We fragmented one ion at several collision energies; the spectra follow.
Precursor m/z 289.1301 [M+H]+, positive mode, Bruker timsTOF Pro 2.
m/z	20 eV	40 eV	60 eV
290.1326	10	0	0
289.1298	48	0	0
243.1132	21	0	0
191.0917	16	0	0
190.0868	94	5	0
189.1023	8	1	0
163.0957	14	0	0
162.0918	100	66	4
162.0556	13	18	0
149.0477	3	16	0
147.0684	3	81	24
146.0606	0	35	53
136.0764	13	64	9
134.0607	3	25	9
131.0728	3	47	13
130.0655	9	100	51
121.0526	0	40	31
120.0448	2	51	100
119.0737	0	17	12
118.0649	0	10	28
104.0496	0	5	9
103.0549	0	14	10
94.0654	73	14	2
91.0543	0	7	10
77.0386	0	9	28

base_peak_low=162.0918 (C10H12NO+); base_peak_high=120.0448 (C7H6NO+)
Question: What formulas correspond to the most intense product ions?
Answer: 190.0868 C11H12NO2+; 162.0918 C10H12NO+; 162.0556 C9H8NO2+; 149.0477 C6H5N4O+; 147.0684 C7H7N4+; 146.0606 C9H8NO+; 136.0764 C8H10NO+; 134.0607 C8H8NO+
Question: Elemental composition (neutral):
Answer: C14H16N4O3
Question: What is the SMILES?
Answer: COc1ccccc1N1CCC(n2cc(CO)nn2)C1=O
Question: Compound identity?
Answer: 3-[4-(hydroxymethyl)-1H-1,2,3-triazol-1-yl]-1-(2-methoxyphenyl)pyrrolidin-2-one
